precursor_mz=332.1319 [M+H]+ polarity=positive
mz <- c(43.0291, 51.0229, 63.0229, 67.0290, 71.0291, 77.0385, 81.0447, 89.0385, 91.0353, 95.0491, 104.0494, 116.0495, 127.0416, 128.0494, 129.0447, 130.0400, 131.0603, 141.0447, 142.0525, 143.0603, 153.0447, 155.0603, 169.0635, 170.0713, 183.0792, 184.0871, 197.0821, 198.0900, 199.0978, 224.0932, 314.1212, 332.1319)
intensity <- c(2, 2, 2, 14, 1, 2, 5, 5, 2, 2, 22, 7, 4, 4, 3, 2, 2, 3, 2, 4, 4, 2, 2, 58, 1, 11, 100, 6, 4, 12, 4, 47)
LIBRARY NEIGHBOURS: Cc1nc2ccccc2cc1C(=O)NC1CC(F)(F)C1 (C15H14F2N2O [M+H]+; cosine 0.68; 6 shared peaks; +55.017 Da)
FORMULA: C16H15F2N5O
FRAGMENTS: 314.1212 C16H14F2N5+, 224.0932 C12H10N5+, 199.0978 C11H11N4+, 198.0900 C11H10N4+, 197.0821 C11H9N4+
GROUPS: amide; benzene ring; pyrazole
SMILES: Cn1nc(-c2ccccc2)c2c(NC(=O)C3CC3C(F)F)[nH]nc21
INSTRUMENT: Orbitrap ID-X, MSn scans merged into one pseudo-MS2
COLLISION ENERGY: merged NCE 20/40/45/60
